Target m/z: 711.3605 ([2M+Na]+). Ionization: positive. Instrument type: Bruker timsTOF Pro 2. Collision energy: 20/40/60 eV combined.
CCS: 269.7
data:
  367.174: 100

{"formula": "C18H24N4O3"}
